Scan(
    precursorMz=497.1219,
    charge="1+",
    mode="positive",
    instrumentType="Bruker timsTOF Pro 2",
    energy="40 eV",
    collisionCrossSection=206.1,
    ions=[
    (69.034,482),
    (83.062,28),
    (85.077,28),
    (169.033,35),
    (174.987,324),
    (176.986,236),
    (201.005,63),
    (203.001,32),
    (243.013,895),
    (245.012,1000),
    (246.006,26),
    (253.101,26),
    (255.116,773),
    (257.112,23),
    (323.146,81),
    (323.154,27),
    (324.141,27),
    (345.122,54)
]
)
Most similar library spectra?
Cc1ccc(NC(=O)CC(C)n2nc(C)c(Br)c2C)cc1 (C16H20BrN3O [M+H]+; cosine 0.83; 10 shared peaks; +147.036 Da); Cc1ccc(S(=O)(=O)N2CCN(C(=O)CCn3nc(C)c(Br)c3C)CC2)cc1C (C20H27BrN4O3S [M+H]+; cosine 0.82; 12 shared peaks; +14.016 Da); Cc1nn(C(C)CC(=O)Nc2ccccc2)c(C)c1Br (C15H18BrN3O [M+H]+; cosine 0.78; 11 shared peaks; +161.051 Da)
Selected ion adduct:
[M+H]+
Chemical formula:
C21H29BrN4O3S
MS2 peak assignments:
255.116 C12H19N2O2S+; 243.013 C9H12BrN2O+; 69.034 C4H5O+
Which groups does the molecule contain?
amide, sulfonamide, benzene ring, piperazine, pyrazole, aryl bromide
Candidate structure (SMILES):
Cc1ccc(S(=O)(=O)N2CCN(C(=O)CC(C)n3nc(C)c(Br)c3C)CC2)cc1C
